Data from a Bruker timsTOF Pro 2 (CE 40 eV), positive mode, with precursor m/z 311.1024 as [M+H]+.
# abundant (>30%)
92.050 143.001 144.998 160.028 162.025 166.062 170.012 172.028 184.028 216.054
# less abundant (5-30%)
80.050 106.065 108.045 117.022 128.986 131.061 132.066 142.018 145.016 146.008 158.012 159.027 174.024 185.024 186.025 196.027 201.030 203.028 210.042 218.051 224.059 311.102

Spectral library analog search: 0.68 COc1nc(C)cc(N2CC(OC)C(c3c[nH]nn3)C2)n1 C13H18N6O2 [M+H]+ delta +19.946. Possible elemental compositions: C17H14N2O4 (-0.8 ppm), C8H16FN6O4P (-1.1 ppm), C12H15ClN6O2 (+2.0 ppm), C16H19ClO4 (-6.7 ppm); 61 CHNOPSFCl formulas within 10 ppm. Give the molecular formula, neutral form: C12H15ClN6O2. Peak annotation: 184.028 C7H7ClN3O+; 172.028 C6H7ClN3O+; 166.062 C7H8N3O2+; 160.028 C5H7ClN3O+; 143.001 C5H4ClN2O+. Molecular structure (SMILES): COc1ncc(Cl)c(N2CC(OC)C(c3c[nH]nn3)C2)n1. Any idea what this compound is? 5-chloro-2-methoxy-4-[(3S,4S)-3-methoxy-4-(1H-1,2,3-triazol-4-yl)pyrrolidin-1-yl]pyrimidine.
